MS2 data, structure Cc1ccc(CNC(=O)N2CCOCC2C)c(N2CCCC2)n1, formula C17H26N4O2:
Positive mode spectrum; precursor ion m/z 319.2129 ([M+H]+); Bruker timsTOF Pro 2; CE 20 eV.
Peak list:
128.0713:10[C6H10NO2+] 163.1238:100[C10H15N2+] 175.1237:90[C11H15N2+] 218.1295:83[C12H16N3O+] 319.2133:47[C17H27N4O2+]
CCS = 180.1
